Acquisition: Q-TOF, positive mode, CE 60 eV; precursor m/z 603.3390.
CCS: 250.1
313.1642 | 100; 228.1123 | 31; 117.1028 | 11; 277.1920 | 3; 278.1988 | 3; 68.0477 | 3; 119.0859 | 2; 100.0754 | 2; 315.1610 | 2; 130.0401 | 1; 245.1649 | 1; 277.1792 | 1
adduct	[2M+Na]+
formula	C15H22N4O2
fragments	313.1642 C15H22N4NaO2+
groups	amide; pyrazole
smiles	C=CCNC(=O)C1(NC(=O)c2cc(C)n[nH]2)CCCCC1
